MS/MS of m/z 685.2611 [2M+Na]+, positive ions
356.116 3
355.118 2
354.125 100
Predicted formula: C17H21N3O2S. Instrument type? Bruker timsTOF Pro 2. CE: 20 eV. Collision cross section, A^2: 250.6.
